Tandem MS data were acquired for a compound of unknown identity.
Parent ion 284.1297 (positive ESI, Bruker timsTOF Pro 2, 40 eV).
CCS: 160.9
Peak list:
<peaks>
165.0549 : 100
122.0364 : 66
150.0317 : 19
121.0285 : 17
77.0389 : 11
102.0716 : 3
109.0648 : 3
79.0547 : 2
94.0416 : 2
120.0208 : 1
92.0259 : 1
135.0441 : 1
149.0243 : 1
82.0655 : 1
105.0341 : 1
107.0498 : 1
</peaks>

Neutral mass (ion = [M+H]+): 284.1297 - 1.0073 = 283.1224 Da.
Within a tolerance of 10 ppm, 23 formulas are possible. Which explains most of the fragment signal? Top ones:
C14H18FNO4 +1.5 ppm, 100%
C10H17N7OS +3.2 ppm, 99%
C17H17NO3 +5.6 ppm, 99%
C14H21NO3S -6.3 ppm, 99%
C12H18ClN5O +8.6 ppm, 99%
C17H17NO3 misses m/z 102.0716; C14H18FNO4 gets it as C5H9FN+.
Consensus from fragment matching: C14H18FNO4 (+1.5 ppm error, RDBE 6).
Observed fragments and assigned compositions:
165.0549 C9H9O3+, loss of C5H10FNO
122.0364 C7H6O2+, loss of C7H13FNO2
121.0285 C7H5O2+, loss of C7H14FNO2
102.0716 C5H9FN+, loss of C9H10O4
77.0389 C6H5+, loss of C8H14FNO4; phenyl
Here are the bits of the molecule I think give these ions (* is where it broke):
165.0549 *C(=O)c1cccc(OC)c1OC
102.0716 *CC1CC(F)CN1*
The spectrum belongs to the C14H18FNO4 compound COc1cccc(C(=O)N2CC(F)CC2CO)c1OC.
